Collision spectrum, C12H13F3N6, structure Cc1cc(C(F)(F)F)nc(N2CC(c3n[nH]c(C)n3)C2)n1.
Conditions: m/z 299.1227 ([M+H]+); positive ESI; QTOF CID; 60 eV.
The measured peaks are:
# 质荷比;相对强度
96.025;21
103.029;24
110.072;94
116.031;79
120.056;31
123.036;49
128.031;30
141.027;54
143.042;100
161.033;67
170.054;38
190.059;57
